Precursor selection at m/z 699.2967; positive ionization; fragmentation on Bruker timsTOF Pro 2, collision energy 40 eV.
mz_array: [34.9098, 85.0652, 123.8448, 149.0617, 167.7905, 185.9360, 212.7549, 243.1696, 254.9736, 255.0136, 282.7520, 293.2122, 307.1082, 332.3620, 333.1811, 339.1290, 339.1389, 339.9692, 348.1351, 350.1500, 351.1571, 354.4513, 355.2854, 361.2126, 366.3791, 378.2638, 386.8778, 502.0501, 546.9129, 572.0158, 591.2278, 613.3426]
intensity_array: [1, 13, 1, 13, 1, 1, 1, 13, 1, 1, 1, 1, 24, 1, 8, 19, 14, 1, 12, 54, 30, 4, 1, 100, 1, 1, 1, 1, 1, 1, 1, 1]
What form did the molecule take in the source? [2M+H]+
Neutral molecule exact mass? 349.1438
Candidate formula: C17H20FN3O4
Which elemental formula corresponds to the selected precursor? C34H41F2N6O8+
Formula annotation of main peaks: 348.1351 C17H19FN3O4+
Functional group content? carboxylic acid, amide, benzene ring, pyrazole, aryl fluoride
2D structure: CCn1nc(C)c(C(=O)Nc2ccc(OC(C)C(=O)O)c(F)c2)c1C
